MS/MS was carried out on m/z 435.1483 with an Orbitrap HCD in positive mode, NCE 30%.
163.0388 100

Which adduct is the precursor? [M+H]+. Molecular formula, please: C23H22N4O3S. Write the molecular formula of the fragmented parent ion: C23H23N4O3S+. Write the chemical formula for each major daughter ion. 163.0388 C9H7O3+. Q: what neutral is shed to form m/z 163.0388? C14H16N4S. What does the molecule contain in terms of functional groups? amide, benzene ring, pyrazole, thiazole. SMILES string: c1cnn(CCN(C(=O)c2ccc3c(c2)OCCO3)c2nc3c(C)cc(C)cc3s2)c1.
